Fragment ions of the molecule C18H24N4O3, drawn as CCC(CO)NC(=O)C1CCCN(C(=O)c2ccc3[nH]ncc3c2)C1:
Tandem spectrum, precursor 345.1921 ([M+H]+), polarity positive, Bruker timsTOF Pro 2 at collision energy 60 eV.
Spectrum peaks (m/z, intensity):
• 84.081,"2" (C5H10N+)
• 90.034,"41" (C6H4N+)
• 117.045,"100" (C7H5N2+)
• 145.040,"97" (C8H5N2O+)
